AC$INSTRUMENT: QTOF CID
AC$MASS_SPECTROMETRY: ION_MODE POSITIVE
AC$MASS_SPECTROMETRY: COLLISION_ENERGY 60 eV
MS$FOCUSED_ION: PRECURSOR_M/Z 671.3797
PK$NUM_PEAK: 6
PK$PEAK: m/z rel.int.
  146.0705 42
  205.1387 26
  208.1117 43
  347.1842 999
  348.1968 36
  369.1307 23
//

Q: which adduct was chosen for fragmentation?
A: [2M+Na]+
Q: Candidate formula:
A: C19H24N4O
Q: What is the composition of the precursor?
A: C38H48N8NaO2+
Q: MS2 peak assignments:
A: 347.1842 C19H24N4NaO+
Q: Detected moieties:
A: urea, benzene ring
Q: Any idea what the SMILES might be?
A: CC(NC(=O)N(C)Cc1cnccn1)c1ccc2c(c1)CCCC2
Q: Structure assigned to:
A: 3-methyl-3-[(pyrazin-2-yl)methyl]-1-[1-(5,6,7,8-tetrahydronaphthalen-2-yl)ethyl]urea
